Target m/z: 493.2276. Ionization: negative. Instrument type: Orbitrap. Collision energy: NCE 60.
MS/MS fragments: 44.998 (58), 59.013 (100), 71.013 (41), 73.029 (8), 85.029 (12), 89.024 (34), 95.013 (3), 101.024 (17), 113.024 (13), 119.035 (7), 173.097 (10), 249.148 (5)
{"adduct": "[M+HCOO]-", "formula": "C21H36O10", "np_class": "Terpenoids > Sesquiterpenoids", "name": "Atractyloside A", "smiles": "CC(C)(OC1OC(CO)C(O)C(O)C1O)C1CCC(O)(CO)C2CC(=O)C(C)(O)C2C1", "main_genus": "Atractylodes"}
